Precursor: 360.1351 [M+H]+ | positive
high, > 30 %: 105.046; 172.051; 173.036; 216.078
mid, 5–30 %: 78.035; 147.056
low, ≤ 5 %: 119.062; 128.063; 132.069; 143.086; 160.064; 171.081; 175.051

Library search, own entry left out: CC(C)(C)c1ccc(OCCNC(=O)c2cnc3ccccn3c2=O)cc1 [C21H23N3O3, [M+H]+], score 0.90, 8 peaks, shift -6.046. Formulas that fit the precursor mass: C21H17N3O3 (+2.3 ppm), C12H23ClFN3O6 (+5.2 ppm), C15H22ClN3O5 (+8.4 ppm); 85 CHNOPSFCl formulas within 10 ppm. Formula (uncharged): C21H17N3O3. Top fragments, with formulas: 216.078 C11H10N3O2+, 173.036 C9H5N2O2+, 172.051 C9H6N3O+, 147.056 C8H7N2O+. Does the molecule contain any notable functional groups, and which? amide, benzene ring, pyridine, pyrimidine. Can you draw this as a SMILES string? O=C(NCCOc1ccc2ccccc2c1)c1cnc2ccccn2c1=O. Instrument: Bruker timsTOF Pro 2. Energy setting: 40 eV. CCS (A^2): 172.2.
